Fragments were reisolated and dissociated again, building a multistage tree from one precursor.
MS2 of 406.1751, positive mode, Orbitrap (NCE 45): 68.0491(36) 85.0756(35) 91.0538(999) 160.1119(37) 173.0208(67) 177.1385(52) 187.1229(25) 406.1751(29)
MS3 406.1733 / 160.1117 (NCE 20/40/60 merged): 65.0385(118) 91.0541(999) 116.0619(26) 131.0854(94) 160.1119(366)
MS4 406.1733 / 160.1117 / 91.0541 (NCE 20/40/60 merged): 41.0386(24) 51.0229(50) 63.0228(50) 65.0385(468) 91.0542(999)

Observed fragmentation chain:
C21H23F3N3O2+, minus C10H9F3N2O2 gives C11H14N+, minus C4H7N gives C7H7+
Question: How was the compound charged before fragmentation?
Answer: [M+H]+
Question: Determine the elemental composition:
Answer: C21H22F3N3O2
Question: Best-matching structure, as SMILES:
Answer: c1ccc(C(=O)NCC(=O)NC2CCN(Cc3ccccc3)C2)cc1C(F)(F)F
